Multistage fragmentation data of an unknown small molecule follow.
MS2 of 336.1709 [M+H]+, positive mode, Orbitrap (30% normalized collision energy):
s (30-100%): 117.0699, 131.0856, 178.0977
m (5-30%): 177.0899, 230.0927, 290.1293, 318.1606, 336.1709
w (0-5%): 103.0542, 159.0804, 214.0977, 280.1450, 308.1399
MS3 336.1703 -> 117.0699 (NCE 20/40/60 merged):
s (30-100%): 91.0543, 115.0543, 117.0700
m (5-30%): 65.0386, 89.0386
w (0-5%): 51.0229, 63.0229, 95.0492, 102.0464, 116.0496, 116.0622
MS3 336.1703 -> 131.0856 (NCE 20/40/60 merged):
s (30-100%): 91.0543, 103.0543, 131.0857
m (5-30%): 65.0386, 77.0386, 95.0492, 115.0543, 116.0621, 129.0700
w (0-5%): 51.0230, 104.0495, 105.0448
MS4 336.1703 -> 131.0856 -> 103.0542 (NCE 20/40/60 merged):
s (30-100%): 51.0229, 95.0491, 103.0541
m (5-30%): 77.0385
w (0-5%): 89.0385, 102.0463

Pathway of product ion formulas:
C20H22N3O2+ -(C11H13N3O2)-> C9H9+
C20H22N3O2+ -(C10H11N3O2)-> C10H11+ -(C2H4)-> C8H7+
Which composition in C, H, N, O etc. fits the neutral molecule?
C20H21N3O2
Write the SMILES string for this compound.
O=C1NCCN1c1cccc(NC(=O)C2(c3ccccc3)CCC2)c1
